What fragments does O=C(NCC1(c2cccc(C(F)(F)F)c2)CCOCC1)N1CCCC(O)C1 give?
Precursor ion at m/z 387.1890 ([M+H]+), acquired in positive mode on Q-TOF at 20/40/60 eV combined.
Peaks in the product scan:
strong (>30%): 387.1909
medium (5-30%): 84.0820 102.0924 128.0716 159.0426 260.1271
weak (<5%): 85.0659 243.1006
Collision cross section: 183.2
